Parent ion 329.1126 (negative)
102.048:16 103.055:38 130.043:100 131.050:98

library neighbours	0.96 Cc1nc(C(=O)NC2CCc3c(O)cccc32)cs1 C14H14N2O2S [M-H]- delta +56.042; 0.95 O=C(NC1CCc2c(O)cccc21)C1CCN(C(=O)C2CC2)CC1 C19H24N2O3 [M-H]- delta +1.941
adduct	[M-H]-
formula	C15H17F3N2O3
fragments	131.050 C9H7O-; 130.043 C9H6O-; 103.055 C8H7-
smiles	COC1(C(F)(F)F)CN(C(=O)NC2CCc3c(O)cccc32)C1
instrument	Bruker timsTOF Pro 2
collision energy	60 eV
ccs	176.6
